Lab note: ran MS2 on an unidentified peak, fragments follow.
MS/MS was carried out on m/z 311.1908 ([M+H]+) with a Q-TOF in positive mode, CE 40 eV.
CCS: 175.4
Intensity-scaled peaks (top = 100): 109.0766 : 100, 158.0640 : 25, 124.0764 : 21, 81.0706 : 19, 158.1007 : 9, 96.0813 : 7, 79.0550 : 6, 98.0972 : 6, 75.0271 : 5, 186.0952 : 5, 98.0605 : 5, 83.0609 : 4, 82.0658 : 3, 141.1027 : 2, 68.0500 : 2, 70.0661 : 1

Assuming [M+H]+, subtracting the adduct gives 311.1908 - 1.0073 = 310.1835 Da for the neutral.
Within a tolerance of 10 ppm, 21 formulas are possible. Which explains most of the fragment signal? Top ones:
C10H21F3N8 -1.9 ppm, 88%
C15H26N4OS +2.6 ppm, 100%
C17H24F2N2O -6.9 ppm, 93%
C8H23FN10S +7.5 ppm, 100%
C12H22N8O2 -9.8 ppm, 98%
Fragments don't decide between C15H26N4OS and C8H23FN10S here. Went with C15H26N4OS (+2.6 ppm, RDBE 5).
Breaking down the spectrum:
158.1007 C8H16NS+, loss of C7H11N3O
158.0640 C7H12NOS+, loss of C8H15N3
124.0764 C7H10NO+, loss of C8H17N3S
109.0766 C6H9N2+, loss of C9H18N2OS
98.0972 C6H12N+, loss of C9H15N3OS
96.0813 C6H10N+, loss of C9H17N3OS
81.0706 C6H9+, loss of C9H18N4OS
79.0550 C6H7+, loss of C9H20N4OS
75.0271 C3H7S+, loss of C12H20N4O
Give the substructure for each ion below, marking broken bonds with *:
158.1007 *N1CCCCC(SCC)C1
158.0640 *SC1CCCCN(C(*)=O)C1
124.0764 *C(=O)N1CCCCC(*)C1
109.0766 *C(C)c1cnn(C)c1
Formula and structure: C15H26N4OS; CCSC1CCCCN(C(=O)NC(C)c2cnn(C)c2)C1
